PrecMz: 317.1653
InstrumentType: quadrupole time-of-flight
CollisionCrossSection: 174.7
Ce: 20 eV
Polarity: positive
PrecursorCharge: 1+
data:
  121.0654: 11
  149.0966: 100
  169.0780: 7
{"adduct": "[M+H]+", "formula": "C18H21FN2O2", "fragments": "169.0780 C8H10FN2O+, 149.0966 C10H13O+, 121.0654 C8H9O+", "groups": "urea; benzene ring; aryl fluoride", "smiles": "CCOc1ccc(C(C)NC(=O)NCc2ccccc2F)cc1"}
